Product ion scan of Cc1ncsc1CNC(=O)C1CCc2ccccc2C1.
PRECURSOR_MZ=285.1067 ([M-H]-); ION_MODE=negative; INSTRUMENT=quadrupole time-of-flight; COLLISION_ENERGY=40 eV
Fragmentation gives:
x:70.9962, i:100; x:98.0045, i:12; x:98.0091, i:8; x:129.0722, i:9, annotation:C10H9-; x:174.0915, i:6, annotation:C11H12NO-; x:174.0956, i:13
